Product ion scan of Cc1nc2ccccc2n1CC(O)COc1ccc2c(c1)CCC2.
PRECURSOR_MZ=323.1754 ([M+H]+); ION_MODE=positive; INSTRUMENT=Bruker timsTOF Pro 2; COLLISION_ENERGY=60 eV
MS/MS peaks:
#MZ,Int.,ion
77.0389,0.04,C6H5+
79.0546,0.02,C6H7+
91.0551,0.11,C7H7+
92.0502,0.13,
104.0503,0.11,
105.0706,0.04,C8H9+
115.0550,0.12,C9H7+
117.0707,0.11,C9H9+
131.0614,1.00,C8H7N2+
133.0767,0.29,C8H9N2+
145.0769,0.31,C9H9N2+
146.0846,0.29,C9H10N2+
157.0767,0.06,C10H9N2+
173.1083,0.14,C11H13N2+
175.0875,0.06,C10H11N2O+
189.1032,0.02,C11H13N2O+
